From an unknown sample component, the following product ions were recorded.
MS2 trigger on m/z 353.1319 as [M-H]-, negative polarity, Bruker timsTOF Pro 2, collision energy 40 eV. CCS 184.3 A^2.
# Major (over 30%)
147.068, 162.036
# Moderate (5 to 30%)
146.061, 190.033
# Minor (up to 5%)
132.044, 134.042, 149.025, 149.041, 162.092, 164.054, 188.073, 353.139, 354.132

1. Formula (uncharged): C20H19FN2O3
2. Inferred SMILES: COc1ccc2c(c1)CCCN2C(=O)C1CC(=O)Nc2cc(F)ccc21
